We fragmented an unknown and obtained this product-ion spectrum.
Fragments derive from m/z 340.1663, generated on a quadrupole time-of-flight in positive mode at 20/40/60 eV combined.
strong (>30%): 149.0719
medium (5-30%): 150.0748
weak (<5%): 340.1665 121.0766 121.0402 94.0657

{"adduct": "[M+H]+", "neutral_mass": "339.1583", "precursor_ion": "C19H22N3O3+", "fragments": "149.0719 C8H9N2O+; 121.0402 C6H5N2O+", "formula": "C19H21N3O3", "rdbe": "11", "smiles": "COC(=O)C1Cc2ccccc2CN1C(=O)c1cnn2c1CCCC2"}
